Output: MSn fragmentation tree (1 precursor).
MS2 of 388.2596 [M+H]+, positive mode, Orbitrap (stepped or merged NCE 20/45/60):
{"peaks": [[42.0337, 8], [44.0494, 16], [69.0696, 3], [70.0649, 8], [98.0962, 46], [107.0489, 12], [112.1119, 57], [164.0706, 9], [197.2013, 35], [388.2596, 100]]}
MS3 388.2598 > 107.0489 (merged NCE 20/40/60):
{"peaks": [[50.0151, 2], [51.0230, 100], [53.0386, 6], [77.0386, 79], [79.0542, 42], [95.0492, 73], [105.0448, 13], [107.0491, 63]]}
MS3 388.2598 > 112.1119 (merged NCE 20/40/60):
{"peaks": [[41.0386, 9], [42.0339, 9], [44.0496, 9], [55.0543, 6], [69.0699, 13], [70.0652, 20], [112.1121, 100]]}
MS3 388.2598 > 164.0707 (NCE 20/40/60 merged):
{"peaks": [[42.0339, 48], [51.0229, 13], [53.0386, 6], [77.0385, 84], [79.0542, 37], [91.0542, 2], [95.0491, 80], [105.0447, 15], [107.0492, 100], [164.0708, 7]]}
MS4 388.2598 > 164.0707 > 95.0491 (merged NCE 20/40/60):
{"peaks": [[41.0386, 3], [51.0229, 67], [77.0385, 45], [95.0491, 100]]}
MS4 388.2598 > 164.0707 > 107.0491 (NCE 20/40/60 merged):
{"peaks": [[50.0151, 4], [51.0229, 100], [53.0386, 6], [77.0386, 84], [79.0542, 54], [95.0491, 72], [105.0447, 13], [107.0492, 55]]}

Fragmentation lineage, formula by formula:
C22H34N3O3+ -(C15H27N3O2)-> C7H7O+
C22H34N3O3+ -(C15H20N2O3)-> C7H14N+
C22H34N3O3+ -(C13H24N2O)-> C9H10NO2+ -(C3H3NO)-> C6H7O+
C22H34N3O3+ -(C13H24N2O)-> C9H10NO2+ -(C2H3NO)-> C7H7O+
Candidate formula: C22H33N3O3. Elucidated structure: CC1CCN(CC2CCCN(C(=O)CNC(=O)COc3ccccc3)C2)CC1.
